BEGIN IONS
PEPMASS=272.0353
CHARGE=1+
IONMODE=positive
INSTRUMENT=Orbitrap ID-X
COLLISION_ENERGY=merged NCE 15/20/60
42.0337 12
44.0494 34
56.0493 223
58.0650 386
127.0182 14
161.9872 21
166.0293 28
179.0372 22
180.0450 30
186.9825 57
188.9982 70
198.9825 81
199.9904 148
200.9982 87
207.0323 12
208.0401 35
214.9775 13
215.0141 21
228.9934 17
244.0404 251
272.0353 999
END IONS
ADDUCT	[M+H]+
CANDIDATE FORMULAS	C7H14NO6PS (+0.3 ppm), C11H11Cl2N3O (+0.4 ppm), C9H7ClFN5O2 (+2.9 ppm), C15H7F2NS (+4.8 ppm); 19 CHNOPSFCl formulas within 5 ppm
FORMULA	C11H11Cl2N3O
FRAGMENTS	244.0404 C10H12Cl2N3+; 58.0650 C3H8N+; 56.0493 C3H6N+
CLASS	Organic acids and derivatives > Carboxylic acids and derivatives > Amino acids, peptides, and analogues
SMILES	O=C1Nc2cc(Cl)c(Cl)cc2N2CCNCC12
NAME	(Rac)-WAY-161503
